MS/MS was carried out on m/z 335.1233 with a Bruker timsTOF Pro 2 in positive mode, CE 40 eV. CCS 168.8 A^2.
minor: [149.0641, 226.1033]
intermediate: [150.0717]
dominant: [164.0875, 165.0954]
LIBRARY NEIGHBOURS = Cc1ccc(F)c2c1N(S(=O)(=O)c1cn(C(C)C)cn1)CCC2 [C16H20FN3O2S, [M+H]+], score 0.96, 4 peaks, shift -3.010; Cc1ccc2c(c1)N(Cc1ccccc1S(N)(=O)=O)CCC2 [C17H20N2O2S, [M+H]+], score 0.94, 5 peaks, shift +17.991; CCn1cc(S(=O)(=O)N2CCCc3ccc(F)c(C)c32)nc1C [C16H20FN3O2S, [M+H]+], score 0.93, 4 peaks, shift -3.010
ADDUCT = [M+H]+
CANDIDATE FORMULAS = C16H18N2O6 (-1.4 ppm), C17H19FN2O2S (+2.7 ppm), C9H23FN4O4S2 (+4.6 ppm), C8H18F3N6O3P (+9.0 ppm), C15H18F4N2S (+10.0 ppm); 78 CHNOPSFCl formulas within 10 ppm
FORMULA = C17H19FN2O2S
FRAGMENTS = 164.0875 C10H11FN+; 150.0717 C9H9FN+
SMILES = Cc1cc(F)c2c(c1)CCCN2Cc1ccccc1S(N)(=O)=O
